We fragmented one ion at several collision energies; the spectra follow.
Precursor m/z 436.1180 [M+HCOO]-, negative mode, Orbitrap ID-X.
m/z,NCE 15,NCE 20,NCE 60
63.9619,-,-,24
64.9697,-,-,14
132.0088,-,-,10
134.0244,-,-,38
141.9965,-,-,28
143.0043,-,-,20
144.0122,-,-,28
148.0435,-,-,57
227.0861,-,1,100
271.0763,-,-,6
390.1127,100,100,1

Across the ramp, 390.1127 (C18H20N3O5S-) is the base peak at the low end and 227.0861 (C10H15N2O2S-) at the high end.
{"fragments": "390.1127 C18H20N3O5S-; 227.0861 C10H15N2O2S-; 148.0435 C5H10NO2S-; 144.0122 C5H6NO2S-; 143.0043 C5H5NO2S-; 141.9965 C5H4NO2S-; 134.0244 C7H4NO2-; 64.9697 HO2S-", "formula": "C18H21N3O5S", "smiles": "Cn1cc(S(=O)(=O)N2CCCCC2)cc1C(=O)Nc1ccc2c(c1)OCO2"}
